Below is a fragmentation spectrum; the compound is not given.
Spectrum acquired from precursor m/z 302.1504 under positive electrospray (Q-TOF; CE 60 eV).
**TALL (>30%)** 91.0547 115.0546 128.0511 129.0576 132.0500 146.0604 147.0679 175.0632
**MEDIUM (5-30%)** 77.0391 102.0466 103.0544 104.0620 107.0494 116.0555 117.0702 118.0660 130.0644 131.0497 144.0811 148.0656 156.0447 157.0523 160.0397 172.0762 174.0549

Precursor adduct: [M+H]+. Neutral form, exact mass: 301.1426. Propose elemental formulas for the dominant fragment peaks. 147.0679 C9H9NO+; 146.0604 C9H8NO+; 91.0547 C7H7+. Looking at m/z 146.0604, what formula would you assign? C9H8NO+. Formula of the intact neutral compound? C16H19N3O3. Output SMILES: COc1cccc2c1CCN(C(=O)Nc1c(C)noc1C)C2.
